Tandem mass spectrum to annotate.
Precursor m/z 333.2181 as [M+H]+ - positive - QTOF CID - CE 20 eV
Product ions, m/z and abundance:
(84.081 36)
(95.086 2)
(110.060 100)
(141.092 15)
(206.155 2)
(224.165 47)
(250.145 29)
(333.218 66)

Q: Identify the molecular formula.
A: C19H28N2O3
Q: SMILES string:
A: c1(C)cnccc1OC1CCN(C(=O)CCC2CCOCC2)CC1
